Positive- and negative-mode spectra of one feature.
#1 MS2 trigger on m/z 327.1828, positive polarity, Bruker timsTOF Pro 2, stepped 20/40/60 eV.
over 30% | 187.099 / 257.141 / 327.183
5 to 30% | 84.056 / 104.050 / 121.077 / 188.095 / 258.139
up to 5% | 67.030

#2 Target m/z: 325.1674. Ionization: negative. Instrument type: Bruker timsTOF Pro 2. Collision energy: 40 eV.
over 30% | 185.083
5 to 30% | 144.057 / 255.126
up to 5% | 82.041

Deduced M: 326.1755 from 327.1828 as [M+H]+; 326.1747 from 325.1674 as [M-H]-.
Anyone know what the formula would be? C18H22N4O2
Product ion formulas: from the [M-H]- precursor, 255.126 C14H15N4O-, 185.083 C10H9N4-, 144.057 C8H6N3-
Any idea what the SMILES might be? CCCC(=O)Nc1cc(NC(=O)CCC)nc(-c2ccccc2)n1
